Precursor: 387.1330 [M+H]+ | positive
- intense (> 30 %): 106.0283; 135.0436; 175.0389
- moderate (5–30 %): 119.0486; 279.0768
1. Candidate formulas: C16H15FN8O3 (+1.6 ppm), C23H18N2O4 (-2.4 ppm), C23H24ClFS (-3.6 ppm), C12H23FN4O7S (-3.7 ppm), C16H24ClN4O3P (-4.5 ppm); 66 CHNOPSFCl formulas within 5 ppm
2. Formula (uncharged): C23H18N2O4
3. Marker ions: 135.0436 = methylenedioxybenzyl or methoxybenzoyl
4. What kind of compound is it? Organooxygen compounds
5. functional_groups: amide; ketone; methoxy; benzene ring; pyridine; furan
6. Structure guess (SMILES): COc1ccc(C(=O)c2oc3cc(NC(=O)c4ccncc4)ccc3c2C)cc1
7. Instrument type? Orbitrap ID-X
8. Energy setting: 60% (normalized)
